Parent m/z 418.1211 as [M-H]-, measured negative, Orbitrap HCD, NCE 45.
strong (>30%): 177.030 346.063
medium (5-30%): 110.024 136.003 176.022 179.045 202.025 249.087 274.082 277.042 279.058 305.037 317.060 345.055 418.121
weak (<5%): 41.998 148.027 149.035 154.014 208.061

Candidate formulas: C15H28ClFNO7P (+1.9 ppm), C20H19F2N3O5 (-2.1 ppm), C24H19F2N3S (+3.8 ppm), C18H27ClNO6P (+4.6 ppm); 95 CHNOPSFCl formulas within 5 ppm. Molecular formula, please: C20H19F2N3O5. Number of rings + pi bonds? 12. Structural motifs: amide, lactam, benzene ring, pyridine, aryl fluoride. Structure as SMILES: CC1CCOC2Cn3cc(C(=O)NCc4ccc(F)cc4F)c(=O)c(O)c3C(=O)N12. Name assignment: Dolutegravir.
